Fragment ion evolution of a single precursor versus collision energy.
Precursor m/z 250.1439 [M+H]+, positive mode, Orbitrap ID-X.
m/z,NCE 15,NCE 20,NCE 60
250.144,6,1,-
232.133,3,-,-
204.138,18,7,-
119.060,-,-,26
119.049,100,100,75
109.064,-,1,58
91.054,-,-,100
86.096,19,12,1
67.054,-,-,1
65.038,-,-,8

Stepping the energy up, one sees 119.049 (C8H7O+) lose its lead to 91.054 (C7H7+).
fragments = 204.138 C13H18NO+, 119.049 C8H7O+, 91.054 C7H7+, 86.096 C5H12N+
formula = C14H19NO3
smiles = Cc1cccc(C(=O)NC(CC(C)C)C(=O)O)c1
